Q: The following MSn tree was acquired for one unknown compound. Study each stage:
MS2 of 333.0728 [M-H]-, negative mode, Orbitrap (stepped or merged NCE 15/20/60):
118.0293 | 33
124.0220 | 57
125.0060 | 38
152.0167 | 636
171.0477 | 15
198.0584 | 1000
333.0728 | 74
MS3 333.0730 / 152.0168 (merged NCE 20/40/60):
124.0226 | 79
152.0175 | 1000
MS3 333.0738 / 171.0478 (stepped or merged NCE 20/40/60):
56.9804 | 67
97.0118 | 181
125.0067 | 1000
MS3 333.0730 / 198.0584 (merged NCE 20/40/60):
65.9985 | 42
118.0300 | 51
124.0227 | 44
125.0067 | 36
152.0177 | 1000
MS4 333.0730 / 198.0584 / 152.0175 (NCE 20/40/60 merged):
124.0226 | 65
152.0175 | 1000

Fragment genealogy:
C16H17N2O2S2-, minus C9H11NOS gives C7H6NOS-
C16H17N2O2S2-, minus C8H6N2S gives C8H11O2S-
C16H17N2O2S2-, minus C7H5NS gives C9H12NO2S-, minus C2H6O gives C7H6NOS-
{"formula": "C16H18N2O2S2", "smiles": "c1(NC(=S)Nc2sc(C)c(C)c2C(=O)OCC)ccccc1"}
